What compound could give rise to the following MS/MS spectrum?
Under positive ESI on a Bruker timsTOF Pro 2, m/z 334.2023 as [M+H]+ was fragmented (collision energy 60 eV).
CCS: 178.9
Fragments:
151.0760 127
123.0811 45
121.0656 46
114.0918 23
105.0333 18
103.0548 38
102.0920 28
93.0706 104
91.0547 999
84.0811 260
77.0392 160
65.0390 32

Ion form [M+H]+; neutral M computed as 334.2023 - 1.0073 = 333.1950.
Searched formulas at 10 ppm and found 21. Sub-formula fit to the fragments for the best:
C12H27N7O2S +1.0 ppm, 97%
C19H27NO4 +3.0 ppm, 99%
C13H28N5O3P +6.1 ppm, 98%
C12H24FN7O3 +7.7 ppm, 97%
C14H25F2N5O2 -7.8 ppm, 97%
Result: C19H27NO4 (+3.0 ppm, RDBE 7). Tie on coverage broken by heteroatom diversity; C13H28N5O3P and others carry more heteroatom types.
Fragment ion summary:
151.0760 C9H11O2+, loss of C10H17NO2
123.0811 C8H11O+, loss of C11H17NO3
121.0656 C8H9O+, loss of C11H19NO3
93.0706 C7H9+, loss of C12H19NO4
91.0547 C7H7+, loss of C12H21NO4; benzyl/tropylium
84.0811 C5H10N+, loss of C14H18O4; tetrahydropyridinium (piperidine type)
77.0392 C6H5+, loss of C13H23NO4; phenyl
Fragment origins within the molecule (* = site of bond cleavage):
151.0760 *Cc1c(OC)cccc1OC
84.0811 *C1CCCN(*)C1
Solution: 1-[3-(cyclopropylmethoxy)piperidin-1-yl]-2-(2,6-dimethoxyphenyl)ethan-1-one (C19H27NO4), SMILES COc1cccc(OC)c1CC(=O)N1CCCC(OCC2CC2)C1.
